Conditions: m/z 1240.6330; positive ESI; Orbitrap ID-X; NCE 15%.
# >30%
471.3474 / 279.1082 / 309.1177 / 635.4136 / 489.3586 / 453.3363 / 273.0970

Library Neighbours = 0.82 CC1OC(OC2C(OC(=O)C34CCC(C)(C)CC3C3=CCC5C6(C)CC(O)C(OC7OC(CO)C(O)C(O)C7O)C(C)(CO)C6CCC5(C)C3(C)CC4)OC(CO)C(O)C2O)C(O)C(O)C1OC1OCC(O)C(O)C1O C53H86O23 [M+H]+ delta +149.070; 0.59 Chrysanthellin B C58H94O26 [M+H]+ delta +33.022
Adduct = [M+NH4]+
Formula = C58H94O27
Fragments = 635.4136 C36H59O9+; 309.1177 C12H21O9+; 279.1082 C11H19O8+; 273.0970 C12H17O7+
Groups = ester, alcohol, glycoside
Smiles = CC1OC(OC2C(OC(=O)C34CCC(C)(C)CC3C3=CCC5C6(C)CC(O)C(OC7OC(CO)C(O)C(O)C7O)C(C)(CO)C6CCC5(C)C3(C)CC4)OC(CO)C(O)C2O)C(O)C(OC2OCC(O)(CO)C2O)C1OC1OCC(O)C(O)C1O
Name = Polygalasaponin V
Main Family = Polygalaceae
